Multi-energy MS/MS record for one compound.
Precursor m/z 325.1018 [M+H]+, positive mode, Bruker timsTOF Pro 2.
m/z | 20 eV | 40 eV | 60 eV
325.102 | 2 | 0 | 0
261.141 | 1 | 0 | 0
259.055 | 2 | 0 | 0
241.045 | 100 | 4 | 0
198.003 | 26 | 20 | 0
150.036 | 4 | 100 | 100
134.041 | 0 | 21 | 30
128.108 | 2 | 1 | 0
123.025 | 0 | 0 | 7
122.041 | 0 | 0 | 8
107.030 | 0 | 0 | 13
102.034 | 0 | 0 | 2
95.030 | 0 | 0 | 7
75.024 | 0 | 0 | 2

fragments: 241.045 C10H10FN2O2S+, 198.003 C8H5FNO2S+, 134.041 C8H5FN+
formula: C15H17FN2O3S
smiles: O=S(=O)(c1c[nH]c2cccc(F)c12)N1CCOCC12CCC2
